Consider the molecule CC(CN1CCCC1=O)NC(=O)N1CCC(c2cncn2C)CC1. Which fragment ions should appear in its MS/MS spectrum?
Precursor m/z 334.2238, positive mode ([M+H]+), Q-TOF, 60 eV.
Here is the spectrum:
82.0658 (77, C5H8N+), 83.0613 (181, C4H7N2+), 84.0815 (181, C5H10N+), 94.0658 (93, C6H8N+), 95.0614 (309, C5H7N2+), 96.0814 (64, C6H10N+), 98.0974 (185, C6H12N+), 107.0660 (62), 108.0689 (109, C6H8N2+), 108.0818 (95, C7H10N+), 109.0769 (291, C6H9N2+), 121.0768 (268, C7H9N2+), 123.0923 (64, C7H11N2+), 125.1082 (110, C7H13N2+), 126.0921 (999, C7H12NO+), 133.0768 (67, C8H9N2+), 134.0841 (71, C8H10N2+), 149.1080 (102, C9H13N2+), 164.0825 (218, C8H10N3O+), 166.1351 (859, C9H16N3+)
